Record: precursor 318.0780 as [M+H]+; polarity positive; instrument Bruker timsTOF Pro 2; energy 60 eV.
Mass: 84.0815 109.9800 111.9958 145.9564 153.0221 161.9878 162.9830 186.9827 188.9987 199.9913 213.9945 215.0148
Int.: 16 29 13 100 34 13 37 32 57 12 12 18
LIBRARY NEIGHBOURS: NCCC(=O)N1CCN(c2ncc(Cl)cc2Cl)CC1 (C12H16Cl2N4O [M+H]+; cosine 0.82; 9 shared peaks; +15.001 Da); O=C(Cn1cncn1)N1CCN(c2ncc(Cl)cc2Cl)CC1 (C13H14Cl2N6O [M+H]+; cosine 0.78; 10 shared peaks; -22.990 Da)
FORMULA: C13H17Cl2N3O2
FRAGMENTS: 188.9987 C7H7Cl2N2+, 186.9827 C7H5Cl2N2+, 162.9830 C5H5Cl2N2+, 153.0221 C7H6ClN2+, 145.9564 C5H2Cl2N+
SMILES: CCC(C(=O)O)N1CCN(c2ncc(Cl)cc2Cl)CC1
NAME: 2-[4-(3,5-dichloropyridin-2-yl)piperazin-1-yl]butanoic acid
